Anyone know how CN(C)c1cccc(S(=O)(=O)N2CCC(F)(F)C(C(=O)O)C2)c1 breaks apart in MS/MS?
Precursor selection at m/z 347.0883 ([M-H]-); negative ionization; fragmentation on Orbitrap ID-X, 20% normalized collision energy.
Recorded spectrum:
m_z: 347.0854 h: 7 | m_z: 303.0981 h: 88 | m_z: 283.0917 h: 100 | m_z: 263.0855 h: 30 | m_z: 184.0434 h: 12 | m_z: 62.9883 h: 10
